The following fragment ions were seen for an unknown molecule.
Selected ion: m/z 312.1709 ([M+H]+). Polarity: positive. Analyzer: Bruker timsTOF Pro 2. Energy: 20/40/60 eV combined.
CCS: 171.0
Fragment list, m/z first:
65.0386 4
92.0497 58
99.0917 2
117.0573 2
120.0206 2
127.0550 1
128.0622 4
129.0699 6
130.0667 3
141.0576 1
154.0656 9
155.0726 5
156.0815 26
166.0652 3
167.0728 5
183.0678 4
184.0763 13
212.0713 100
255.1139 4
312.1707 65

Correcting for [M+H]+, the parent compound comes out at 312.1709 - 1.0073 = 311.1636 Da.
Tolerance 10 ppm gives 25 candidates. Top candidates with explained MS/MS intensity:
C9H23FN7O2P +0.4 ppm, 72%
C18H21N3O2 +0.8 ppm, 99%
C11H21N9S -1.4 ppm, 85%
C13H22ClN7 +3.5 ppm, 79%
m/z 167.0728 is explained by C18H21N3O2 as C12H9N+; no subformula of C11H21N9S matches it.
We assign C18H21N3O2, which fits the MS/MS peaks best (+0.8 ppm; RDBE = 10).
Interpretation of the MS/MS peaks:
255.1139 C15H15N2O2+, loss of C3H7N
212.0713 C13H10NO2+, loss of C5H12N2
184.0763 C12H10NO+, loss of C6H12N2O
167.0728 C12H9N+, loss of C6H13N2O2
156.0815 C11H10N+, loss of C7H12N2O2
155.0726 C11H9N+, loss of C7H13N2O2
154.0656 C11H8N+, loss of C7H14N2O2
92.0497 C6H6N+, loss of C12H16N2O2
65.0386 C5H5+, loss of C13H17N3O2
The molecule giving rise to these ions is CC1CN(C(=O)c2cccc(OCc3cccnc3)c2)CCN1 (C18H21N3O2).
